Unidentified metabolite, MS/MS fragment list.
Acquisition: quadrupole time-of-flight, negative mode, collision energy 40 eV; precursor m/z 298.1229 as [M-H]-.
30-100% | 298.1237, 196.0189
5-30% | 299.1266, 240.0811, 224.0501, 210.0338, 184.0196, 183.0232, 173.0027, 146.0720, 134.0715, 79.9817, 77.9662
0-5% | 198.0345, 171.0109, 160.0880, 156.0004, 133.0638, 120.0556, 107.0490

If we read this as [M-H]-, the neutral should be 298.1229 + 1.0073 = 299.1302 Da.
Of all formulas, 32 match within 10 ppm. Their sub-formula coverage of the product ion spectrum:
C13H21N3O3S -0.6 ppm, 96%
C11H15F2N7O -1.5 ppm, 84%
C13H18F5NO -2.3 ppm, 73%
Second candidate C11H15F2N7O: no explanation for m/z 77.9662. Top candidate C13H21N3O3S: NO2S-.
Selected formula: C13H21N3O3S (error -0.6 ppm, RDBE 5).
Given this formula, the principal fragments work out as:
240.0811 C10H14N3O2S-, loss of C3H6O
224.0501 C9H10N3O2S-, loss of C4H10O
196.0189 C7H6N3O2S-, loss of C6H14O
184.0196 C6H6N3O2S-, loss of C7H14O
183.0232 C7H7N2O2S-, loss of C6H13NO
79.9817 H2NO2S-, loss of C13H18N2O
77.9662 NO2S-, loss of C13H20N2O
Suggested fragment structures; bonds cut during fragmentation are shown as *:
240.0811 *C(CN(*)c1ccc(S(N)(=O)=O)cn1)C(C)C
224.0501 *CCCN(C*)c1ccc(S(N)(=O)=O)cn1
79.9817 *S(N)(=O)=O
77.9662 *S(N)(=O)=O
These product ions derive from CC(C)C1CN(c2ccc(S(N)(=O)=O)cn2)CCCO1, molecular formula C13H21N3O3S.
